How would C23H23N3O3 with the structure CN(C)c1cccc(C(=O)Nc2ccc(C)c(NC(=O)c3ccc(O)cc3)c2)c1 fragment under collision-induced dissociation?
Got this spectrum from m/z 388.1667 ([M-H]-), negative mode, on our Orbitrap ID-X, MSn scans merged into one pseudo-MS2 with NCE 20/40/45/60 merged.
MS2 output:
41.9983 = 8
65.0395 = 8
93.0343 = 100
147.0562 = 15
268.1444 = 73
278.0924 = 5
294.1237 = 20
388.1648 = 77
